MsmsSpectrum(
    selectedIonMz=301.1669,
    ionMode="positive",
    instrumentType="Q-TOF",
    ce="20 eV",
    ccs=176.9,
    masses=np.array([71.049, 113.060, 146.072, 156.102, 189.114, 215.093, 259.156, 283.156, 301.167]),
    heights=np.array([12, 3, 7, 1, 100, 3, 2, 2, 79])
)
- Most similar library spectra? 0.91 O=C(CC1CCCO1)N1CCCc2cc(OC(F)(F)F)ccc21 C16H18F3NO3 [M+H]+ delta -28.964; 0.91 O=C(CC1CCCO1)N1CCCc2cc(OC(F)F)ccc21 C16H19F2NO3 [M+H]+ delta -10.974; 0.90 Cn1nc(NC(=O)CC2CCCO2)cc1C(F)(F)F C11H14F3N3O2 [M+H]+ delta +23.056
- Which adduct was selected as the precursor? [M+H]+
- How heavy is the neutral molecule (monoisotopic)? 300.1586
- Assigned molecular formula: C16H20N4O2
- Major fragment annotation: 189.114 C10H13N4+; 146.072 C8H8N3+; 71.049 C4H7O+
- How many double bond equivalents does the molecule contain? 9
- Which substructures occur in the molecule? amide, nitrile, pyridine, piperazine
- Connectivity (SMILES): C1CN(C(=O)CC2CCCO2)CCN1c1cc(C#N)ccn1
- Identify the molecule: 2-{4-[2-(oxolan-2-yl)acetyl]piperazin-1-yl}pyridine-4-carbonitrile
